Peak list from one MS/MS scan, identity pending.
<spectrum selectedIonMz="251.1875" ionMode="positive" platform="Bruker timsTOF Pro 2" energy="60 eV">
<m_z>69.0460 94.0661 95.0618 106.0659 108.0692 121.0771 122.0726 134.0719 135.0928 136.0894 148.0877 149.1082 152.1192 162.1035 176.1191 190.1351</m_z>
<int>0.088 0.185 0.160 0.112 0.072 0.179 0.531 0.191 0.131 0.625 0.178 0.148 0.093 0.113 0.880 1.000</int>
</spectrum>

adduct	[M+H]+
precursor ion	C13H23N4O+
fragments	190.1351 C11H16N3+; 176.1191 C10H14N3+; 149.1082 C9H13N2+; 148.0877 C8H10N3+; 136.0894 C7H10N3+; 134.0719 C7H8N3+; 121.0771 C7H9N2+; 95.0618 C5H7N2+
formula	C13H22N4O
rdbe	5
groups	amide; aniline nitrogen; pyrimidine
smiles	CC(C)C(Nc1ccnc(C(C)(C)C)n1)C(N)=O
